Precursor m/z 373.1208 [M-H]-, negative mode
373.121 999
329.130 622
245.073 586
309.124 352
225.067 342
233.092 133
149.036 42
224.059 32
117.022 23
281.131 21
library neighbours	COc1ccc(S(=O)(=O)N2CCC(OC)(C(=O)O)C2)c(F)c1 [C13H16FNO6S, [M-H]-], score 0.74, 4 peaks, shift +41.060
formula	C19H19FN2O5
precursor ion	C19H18FN2O5-
smiles	C(=O)(O)c1ccc(C(=O)NCc2ccnc(OC3CCOCC3)c2)c(F)c1
instrument	Bruker timsTOF Pro 2
collision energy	20 eV
ccs	231.0
